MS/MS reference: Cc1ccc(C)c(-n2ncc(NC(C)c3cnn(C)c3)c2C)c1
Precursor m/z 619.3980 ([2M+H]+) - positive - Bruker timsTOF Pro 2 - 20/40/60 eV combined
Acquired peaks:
strong (>30%): 310.2026 [C18H24N5+]
medium (5-30%): 109.0772 [C6H9N2+]
weak (<5%): 202.1324 [C12H16N3+]
Collision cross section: 247.3
